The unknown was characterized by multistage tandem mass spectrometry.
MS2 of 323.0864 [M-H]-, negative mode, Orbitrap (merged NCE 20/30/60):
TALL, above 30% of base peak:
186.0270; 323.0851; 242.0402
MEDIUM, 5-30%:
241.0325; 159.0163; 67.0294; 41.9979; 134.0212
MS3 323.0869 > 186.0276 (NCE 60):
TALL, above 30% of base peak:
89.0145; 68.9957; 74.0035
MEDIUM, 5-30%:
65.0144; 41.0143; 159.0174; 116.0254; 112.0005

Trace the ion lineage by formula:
C13H10F3N6O- -(C6H7N3O)-> C7H3F3N3-
1. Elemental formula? C13H11F3N6O
2. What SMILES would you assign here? c1cncn1CC(=O)NCc1nnc2cc(C(F)(F)F)ccn12
